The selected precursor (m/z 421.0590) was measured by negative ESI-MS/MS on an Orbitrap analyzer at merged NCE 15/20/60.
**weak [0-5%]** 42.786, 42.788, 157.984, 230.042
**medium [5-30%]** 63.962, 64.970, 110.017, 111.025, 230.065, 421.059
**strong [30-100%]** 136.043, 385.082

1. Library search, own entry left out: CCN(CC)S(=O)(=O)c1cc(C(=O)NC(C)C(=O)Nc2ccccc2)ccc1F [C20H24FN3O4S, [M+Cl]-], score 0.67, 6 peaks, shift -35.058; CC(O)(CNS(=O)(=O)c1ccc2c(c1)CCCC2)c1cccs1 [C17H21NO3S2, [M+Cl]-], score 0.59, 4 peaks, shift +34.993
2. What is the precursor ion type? [M+Cl]-
3. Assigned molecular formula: C17H17F3N2O3S
4. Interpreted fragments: 136.043 C4H10NO2S-, 64.970 HO2S-, 63.962 O2S-
5. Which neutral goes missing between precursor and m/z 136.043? C13H7ClF3NO
6. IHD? 9
7. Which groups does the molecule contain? amide, sulfonamide, benzene ring, aryl fluoride
8. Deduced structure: c1cc(NC(=O)c2cc(S(=O)(=O)NC(C)CC)ccc2F)cc(F)c1F
